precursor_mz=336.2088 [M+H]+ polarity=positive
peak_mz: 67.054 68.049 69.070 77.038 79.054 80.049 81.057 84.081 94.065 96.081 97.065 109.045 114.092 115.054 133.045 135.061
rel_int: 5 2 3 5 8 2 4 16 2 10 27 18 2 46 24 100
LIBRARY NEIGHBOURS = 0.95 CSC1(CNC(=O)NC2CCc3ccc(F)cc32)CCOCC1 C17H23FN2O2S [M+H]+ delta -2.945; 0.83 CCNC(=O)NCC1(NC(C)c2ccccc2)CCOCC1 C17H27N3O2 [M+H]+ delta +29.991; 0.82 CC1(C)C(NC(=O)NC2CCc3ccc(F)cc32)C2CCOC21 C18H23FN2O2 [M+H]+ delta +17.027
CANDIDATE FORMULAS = C11H26FN9S (-0.2 ppm), C18H26FN3O2 (+1.8 ppm), C15H30FN3O2S (-8.2 ppm); 21 CHNOPSFCl formulas within 10 ppm
FORMULA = C18H26FN3O2
FRAGMENTS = 135.061 C9H8F+, 133.045 C9H6F+, 115.054 C9H7+, 109.045 C7H6F+, 97.065 C6H9O+, 96.081 C6H10N+, 84.081 C5H10N+, 79.054 C6H7+
GROUPS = tertiary amine, urea, benzene ring, aryl fluoride
SMILES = CN(C)C1(CNC(=O)NC2CCc3ccc(F)cc32)CCOCC1
INSTRUMENT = Bruker timsTOF Pro 2
COLLISION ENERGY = 60 eV
CCS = 178.6
